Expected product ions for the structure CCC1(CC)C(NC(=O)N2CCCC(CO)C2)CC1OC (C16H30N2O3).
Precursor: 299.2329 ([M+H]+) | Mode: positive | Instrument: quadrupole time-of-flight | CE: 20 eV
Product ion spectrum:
<peaks>
  <pt mz="88.039" relInt="0.04"/>
  <pt mz="98.097" relInt="0.06"/>
  <pt mz="109.101" relInt="0.04"/>
  <pt mz="116.107" relInt="1.00"/>
  <pt mz="126.128" relInt="0.05"/>
  <pt mz="141.128" relInt="0.02"/>
  <pt mz="142.087" relInt="0.35"/>
  <pt mz="158.154" relInt="0.04"/>
  <pt mz="159.113" relInt="0.03"/>
  <pt mz="267.207" relInt="0.03"/>
  <pt mz="299.233" relInt="0.93"/>
</peaks>
CCS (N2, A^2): 172.8
